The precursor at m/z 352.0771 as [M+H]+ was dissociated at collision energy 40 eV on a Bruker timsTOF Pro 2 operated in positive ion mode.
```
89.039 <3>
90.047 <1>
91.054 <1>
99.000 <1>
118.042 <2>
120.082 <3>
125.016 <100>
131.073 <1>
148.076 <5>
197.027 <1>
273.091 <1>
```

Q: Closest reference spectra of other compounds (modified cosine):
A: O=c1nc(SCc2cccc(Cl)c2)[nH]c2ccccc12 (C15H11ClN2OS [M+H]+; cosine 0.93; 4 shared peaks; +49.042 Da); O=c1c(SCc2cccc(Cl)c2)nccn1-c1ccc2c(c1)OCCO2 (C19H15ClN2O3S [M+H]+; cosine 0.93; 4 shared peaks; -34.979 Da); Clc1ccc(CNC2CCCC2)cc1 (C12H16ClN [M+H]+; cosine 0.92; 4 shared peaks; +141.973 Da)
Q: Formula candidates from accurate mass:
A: C17H18ClNO3S (+0.7 ppm), C10H18ClN7OS2 (-1.3 ppm), C9H16F3N3O6S (-3.9 ppm); 111 CHNOPSFCl formulas within 10 ppm
Q: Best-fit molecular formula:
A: C17H18ClNO3S
Q: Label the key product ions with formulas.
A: 148.076 C9H10NO+; 125.016 C7H6Cl+; 89.039 C7H5+
Q: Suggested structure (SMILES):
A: CN(Cc1ccc(Cl)cc1)C(=O)c1ccc(CS(C)(=O)=O)cc1
Q: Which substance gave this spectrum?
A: N-[(4-chlorophenyl)methyl]-4-(methanesulfonylmethyl)-N-methylbenzamide
